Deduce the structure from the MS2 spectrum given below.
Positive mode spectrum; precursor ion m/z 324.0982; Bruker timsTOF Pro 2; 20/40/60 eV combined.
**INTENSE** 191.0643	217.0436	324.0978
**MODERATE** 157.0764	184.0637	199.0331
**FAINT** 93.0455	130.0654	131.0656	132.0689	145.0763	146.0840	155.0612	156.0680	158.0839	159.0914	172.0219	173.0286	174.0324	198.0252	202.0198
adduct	[M+H]+
neutral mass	323.0904
precursor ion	C15H16F2N3OS+
fragments	217.0436 C11H9N2OS+; 173.0286 C10H7NS+; 172.0219 C10H6NS+
formula	C15H15F2N3OS
rdbe	9
groups	urea; pyridine; thiophene
smiles	Cc1cc(-c2ncccc2NC(=O)NC2CC(F)(F)C2)cs1
